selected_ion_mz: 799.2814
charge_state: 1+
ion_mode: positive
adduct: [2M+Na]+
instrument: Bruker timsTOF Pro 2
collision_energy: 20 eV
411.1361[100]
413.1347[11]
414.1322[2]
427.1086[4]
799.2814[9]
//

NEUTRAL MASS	388.1457
FORMULA	C20H24N2O4S
